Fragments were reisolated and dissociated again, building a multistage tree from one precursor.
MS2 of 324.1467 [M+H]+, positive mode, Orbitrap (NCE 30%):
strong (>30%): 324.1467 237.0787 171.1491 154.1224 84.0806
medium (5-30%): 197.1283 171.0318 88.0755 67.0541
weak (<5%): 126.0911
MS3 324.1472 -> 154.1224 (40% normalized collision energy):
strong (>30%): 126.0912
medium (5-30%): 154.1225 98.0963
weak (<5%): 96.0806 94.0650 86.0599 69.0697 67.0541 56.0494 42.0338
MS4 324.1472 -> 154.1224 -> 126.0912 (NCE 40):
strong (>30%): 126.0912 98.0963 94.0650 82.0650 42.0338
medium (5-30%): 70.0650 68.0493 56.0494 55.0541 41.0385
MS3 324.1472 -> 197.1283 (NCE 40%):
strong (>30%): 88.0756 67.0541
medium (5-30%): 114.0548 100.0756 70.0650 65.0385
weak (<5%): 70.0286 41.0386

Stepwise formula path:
C16H23ClN3O2+ -(C7H7ClN2O)-> C9H16NO+ -(C2H4)-> C7H12NO+
C16H23ClN3O2+ -(C6H6ClN)-> C10H17N2O2+
Molecular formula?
C16H22ClN3O2
Suggested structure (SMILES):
O=C(NCC1(N2CCOCC2)CCC1)Nc1ccccc1Cl
